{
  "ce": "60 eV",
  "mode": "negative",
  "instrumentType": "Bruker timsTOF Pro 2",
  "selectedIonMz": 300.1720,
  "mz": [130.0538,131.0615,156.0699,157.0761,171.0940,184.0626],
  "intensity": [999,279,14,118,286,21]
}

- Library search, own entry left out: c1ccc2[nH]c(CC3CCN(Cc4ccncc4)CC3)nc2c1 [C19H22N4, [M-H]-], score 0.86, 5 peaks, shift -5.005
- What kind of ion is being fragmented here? [M-H]-
- Assigned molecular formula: C17H23N3O2
- What's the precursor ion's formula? C17H22N3O2-
- Identify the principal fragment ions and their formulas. 171.0940 C11H11N2-, 157.0761 C10H9N2-, 131.0615 C8H7N2-, 130.0538 C8H6N2-
- How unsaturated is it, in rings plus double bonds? 8
- Write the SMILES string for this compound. CC(C)(Cc1nc2ccccc2[nH]1)C(=O)NCC(O)C1CC1
